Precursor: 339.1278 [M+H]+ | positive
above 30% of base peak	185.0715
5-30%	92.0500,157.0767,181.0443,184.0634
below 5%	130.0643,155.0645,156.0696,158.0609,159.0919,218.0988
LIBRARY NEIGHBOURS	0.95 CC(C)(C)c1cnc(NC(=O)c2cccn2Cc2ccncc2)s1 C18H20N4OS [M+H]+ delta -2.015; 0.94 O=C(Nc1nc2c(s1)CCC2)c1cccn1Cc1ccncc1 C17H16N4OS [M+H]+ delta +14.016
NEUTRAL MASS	338.1201
CANDIDATE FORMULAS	C18H18N4OS (+1.2 ppm), C17H23ClN2OS (-4.3 ppm), C12H21Cl2FN6 (+4.9 ppm), C10H22F4N4S2 (-5.0 ppm), C12H20F2N4O3S (-5.6 ppm); 71 CHNOPSFCl formulas within 10 ppm
FORMULA	C18H18N4OS
FRAGMENTS	185.0715 C11H9N2O+, 184.0634 C11H8N2O+, 181.0443 C8H9N2OS+, 157.0767 C10H9N2+, 92.0500 C6H6N+
SMILES	O=C(Nc1nc2c(s1)CCCC2)c1cccn1Cc1ccncc1
INSTRUMENT	Bruker timsTOF Pro 2
COLLISION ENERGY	40 eV
CCS	184.0
